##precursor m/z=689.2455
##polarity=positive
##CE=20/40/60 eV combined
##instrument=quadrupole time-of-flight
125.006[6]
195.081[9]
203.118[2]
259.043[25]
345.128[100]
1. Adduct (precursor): [2M+H]+
2. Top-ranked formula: C18H20N2O3S
3. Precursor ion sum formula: C36H41N4O6S2+
4. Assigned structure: NC1CCN(C(=O)c2ccccc2CS(=O)(=O)c2ccccc2)C1
